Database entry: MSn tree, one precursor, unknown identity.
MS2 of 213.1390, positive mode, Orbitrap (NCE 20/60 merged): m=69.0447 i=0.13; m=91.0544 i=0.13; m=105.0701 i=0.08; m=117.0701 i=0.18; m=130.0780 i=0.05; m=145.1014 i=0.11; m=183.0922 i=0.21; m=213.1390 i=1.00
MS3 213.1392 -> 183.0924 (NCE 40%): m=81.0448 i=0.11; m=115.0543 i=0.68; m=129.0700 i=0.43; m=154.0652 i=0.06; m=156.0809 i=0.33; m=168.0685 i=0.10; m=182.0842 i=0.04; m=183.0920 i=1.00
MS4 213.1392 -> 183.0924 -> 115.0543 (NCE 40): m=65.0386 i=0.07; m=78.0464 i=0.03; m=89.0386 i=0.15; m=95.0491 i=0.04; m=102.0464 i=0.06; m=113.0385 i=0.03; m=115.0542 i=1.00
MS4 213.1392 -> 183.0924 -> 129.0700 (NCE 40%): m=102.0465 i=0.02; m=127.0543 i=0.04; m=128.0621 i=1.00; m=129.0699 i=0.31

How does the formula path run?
C14H17N2+ -(C2H6)-> C12H11N2+ -(C3H4N2)-> C9H7+
C14H17N2+ -(C2H6)-> C12H11N2+ -(C2H2N2)-> C10H9+
Ion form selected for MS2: [M+H]+
From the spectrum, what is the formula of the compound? C14H16N2
Any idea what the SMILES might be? CCC1(c2cnc[nH]2)Cc2ccccc2C1
Structure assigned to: Atipamezole
